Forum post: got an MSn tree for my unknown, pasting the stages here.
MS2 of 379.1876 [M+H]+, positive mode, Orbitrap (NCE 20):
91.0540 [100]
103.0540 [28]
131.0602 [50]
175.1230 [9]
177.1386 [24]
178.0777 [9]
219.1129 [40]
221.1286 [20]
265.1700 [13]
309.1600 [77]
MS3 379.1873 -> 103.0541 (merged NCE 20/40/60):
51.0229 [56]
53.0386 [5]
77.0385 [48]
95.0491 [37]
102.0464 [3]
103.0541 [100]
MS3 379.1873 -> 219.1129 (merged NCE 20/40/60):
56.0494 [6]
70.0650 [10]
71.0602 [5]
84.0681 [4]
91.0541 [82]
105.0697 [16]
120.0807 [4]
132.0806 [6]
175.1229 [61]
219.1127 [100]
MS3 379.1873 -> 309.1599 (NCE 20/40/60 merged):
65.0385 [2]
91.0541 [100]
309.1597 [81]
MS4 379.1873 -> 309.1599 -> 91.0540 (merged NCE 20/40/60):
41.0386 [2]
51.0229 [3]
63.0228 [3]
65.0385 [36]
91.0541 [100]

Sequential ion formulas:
C20H23N6O2+ -(C12H16N6O2)-> C8H7+
C20H23N6O2+ -(C8H8N4)-> C12H15N2O2+
C20H23N6O2+ -(CH2N4)-> C19H21N2O2+ -(C12H14N2O2)-> C7H7+
Formula	C20H22N6O2
Smiles	O=C(OCc1ccccc1)N1CCN(C(c2ccccc2)c2nn[nH]n2)CC1
